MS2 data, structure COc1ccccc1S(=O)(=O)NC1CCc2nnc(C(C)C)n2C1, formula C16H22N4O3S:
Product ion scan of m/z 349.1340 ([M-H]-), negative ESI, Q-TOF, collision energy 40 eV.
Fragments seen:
strong (>30%): 186.023
medium (5-30%): 349.133 156.996 153.996 124.088 108.021 107.037 93.033
CCS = 182.7
